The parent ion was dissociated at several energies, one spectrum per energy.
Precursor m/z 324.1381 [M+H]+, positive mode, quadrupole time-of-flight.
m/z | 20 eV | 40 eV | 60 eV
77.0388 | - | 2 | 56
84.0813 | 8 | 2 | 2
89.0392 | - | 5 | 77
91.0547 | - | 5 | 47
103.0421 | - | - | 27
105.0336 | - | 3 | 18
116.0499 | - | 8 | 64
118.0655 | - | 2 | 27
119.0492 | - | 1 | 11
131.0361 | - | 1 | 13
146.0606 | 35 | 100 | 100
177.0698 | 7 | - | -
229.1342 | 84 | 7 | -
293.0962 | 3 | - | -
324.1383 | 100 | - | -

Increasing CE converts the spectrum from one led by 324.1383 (C15H22N3O3S+) to one led by 146.0606 (C9H8NO+).
formula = C15H21N3O3S
smiles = CNS(=O)(=O)C1CCCN(Cc2ccc(C#N)c(OC)c2)C1
